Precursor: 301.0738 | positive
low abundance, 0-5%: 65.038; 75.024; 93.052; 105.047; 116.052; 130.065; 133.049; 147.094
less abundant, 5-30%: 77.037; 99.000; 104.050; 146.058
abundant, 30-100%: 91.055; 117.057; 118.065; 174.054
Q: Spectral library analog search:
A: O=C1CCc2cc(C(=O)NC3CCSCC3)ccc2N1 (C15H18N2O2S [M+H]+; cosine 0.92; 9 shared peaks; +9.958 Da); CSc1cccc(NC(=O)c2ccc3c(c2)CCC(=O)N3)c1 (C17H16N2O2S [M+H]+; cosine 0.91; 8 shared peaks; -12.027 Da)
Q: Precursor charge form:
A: [M+H]+
Q: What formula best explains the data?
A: C16H13ClN2O2
Q: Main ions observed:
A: 118.065 C8H8N+; 117.057 C8H7N+; 91.055 C7H7+
Q: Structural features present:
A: amide; lactam; benzene ring; aryl chloride
Q: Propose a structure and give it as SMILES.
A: O=C1CCc2cc(C(=O)Nc3ccc(Cl)cc3)ccc2N1
Q: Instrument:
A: Bruker timsTOF Pro 2
Q: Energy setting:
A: 60 eV
Q: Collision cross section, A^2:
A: 174.7
